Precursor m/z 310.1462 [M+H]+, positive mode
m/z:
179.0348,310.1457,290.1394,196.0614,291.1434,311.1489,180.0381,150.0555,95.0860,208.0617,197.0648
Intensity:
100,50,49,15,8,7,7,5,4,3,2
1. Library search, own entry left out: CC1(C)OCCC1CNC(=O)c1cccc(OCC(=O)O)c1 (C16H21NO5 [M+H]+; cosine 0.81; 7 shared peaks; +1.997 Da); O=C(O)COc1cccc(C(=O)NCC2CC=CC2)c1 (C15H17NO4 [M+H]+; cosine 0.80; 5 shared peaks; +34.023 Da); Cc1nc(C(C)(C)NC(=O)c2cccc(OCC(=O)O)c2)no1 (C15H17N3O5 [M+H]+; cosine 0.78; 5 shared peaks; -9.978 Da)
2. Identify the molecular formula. C16H20FNO4
3. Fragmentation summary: 290.1394 C16H20NO4+, 196.0614 C9H10NO4+, 179.0348 C9H7O4+
4. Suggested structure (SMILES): O=C(O)COc1cccc(C(=O)NCC2CCCC(F)C2)c1
5. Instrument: Bruker timsTOF Pro 2
6. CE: 20 eV
